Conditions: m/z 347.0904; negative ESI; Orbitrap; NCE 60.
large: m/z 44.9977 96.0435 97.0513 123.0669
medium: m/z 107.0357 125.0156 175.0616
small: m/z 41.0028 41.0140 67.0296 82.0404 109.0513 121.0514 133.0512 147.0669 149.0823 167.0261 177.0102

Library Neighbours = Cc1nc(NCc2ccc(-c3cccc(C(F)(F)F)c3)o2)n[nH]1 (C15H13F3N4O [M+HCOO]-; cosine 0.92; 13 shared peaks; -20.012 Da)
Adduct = [M+HCOO]-
Formula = C15H15ClN4O
Groups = benzene ring, furan, aryl chloride
Smiles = Cc1nc(NCc2ccc(-c3cccc(Cl)c3C)o2)n[nH]1
